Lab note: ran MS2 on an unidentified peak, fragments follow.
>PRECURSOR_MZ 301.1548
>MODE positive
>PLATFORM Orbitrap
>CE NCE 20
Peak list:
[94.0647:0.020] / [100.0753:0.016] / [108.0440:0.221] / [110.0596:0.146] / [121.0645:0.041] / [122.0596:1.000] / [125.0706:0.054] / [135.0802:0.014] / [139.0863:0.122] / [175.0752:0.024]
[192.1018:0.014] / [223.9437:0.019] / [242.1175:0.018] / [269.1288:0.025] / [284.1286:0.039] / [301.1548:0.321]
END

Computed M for [M+H]+: 301.1548 - 1.0073 = 300.1475
Candidate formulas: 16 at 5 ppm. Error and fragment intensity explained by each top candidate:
C17H20N2O3 +0.4 ppm, 99%
C10H20N8OS -1.8 ppm, 99%
C12H21ClN6O +3.3 ppm, 95%
C14H21FN2O4 -3.4 ppm, 98%
Parsimony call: C17H20N2O3 (+0.4 ppm, RDBE 9) beats C10H20N8OS, which covers the fragments equally but needs more heteroatom kinds.
Explaining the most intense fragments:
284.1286 C17H18NO3+, loss of ammonia (H3N)
139.0863 C7H11N2O+, loss of C10H10O2
125.0706 C6H9N2O+, loss of C11H12O2
122.0596 C7H8NO+, loss of C10H13NO2
121.0645 C8H9O+, loss of C9H12N2O2; methoxybenzyl
110.0596 C6H8NO+, loss of C11H13NO2
108.0440 C6H6NO+, loss of C11H15NO2
Solution: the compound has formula C17H20N2O3 and SMILES COc1ccc(CCC(=O)NCc2cccnc2OC)cc1.
